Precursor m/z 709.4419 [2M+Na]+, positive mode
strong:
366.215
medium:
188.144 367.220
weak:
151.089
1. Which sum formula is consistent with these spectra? C20H29N3O2
2. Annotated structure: O=C(CN1CCCCC1Cc1ccccc1)NCC(=O)N1CCCC1
3. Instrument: Bruker timsTOF Pro 2
4. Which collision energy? 60 eV
5. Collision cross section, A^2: 270.7
